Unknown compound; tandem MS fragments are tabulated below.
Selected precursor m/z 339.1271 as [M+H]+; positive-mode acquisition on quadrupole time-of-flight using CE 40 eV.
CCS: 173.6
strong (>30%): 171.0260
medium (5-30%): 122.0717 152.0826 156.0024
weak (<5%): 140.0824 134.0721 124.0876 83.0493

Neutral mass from [M+H]+: 339.1271 - 1.0073 = 338.1198 Da.
10 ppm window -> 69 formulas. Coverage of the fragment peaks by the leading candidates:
C10H14N10O4 -0.4 ppm, 100%
C18H18N4OS -0.9 ppm, 100%
C12H17F3N4O4 -1.1 ppm, 100%
C15H16F2N4O3 +2.3 ppm, 100%
C17H22O5S +3.0 ppm, 100%
Fragment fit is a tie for C15H16F2N4O3 and C10H14N10O4. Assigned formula C15H16F2N4O3 (+2.3 ppm, RDBE 9).
Consistent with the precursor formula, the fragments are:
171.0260 C8H5F2O2+, loss of C7H12N4O
122.0717 C6H8N3+, loss of C9H9F2NO3
Structural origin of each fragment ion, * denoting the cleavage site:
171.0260 *C(=O)c1c(F)ccc(F)c1OC
Final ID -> COc1c(F)ccc(F)c1C(=O)NCC1CCOC1c1ncn[nH]1 | C15H16F2N4O3
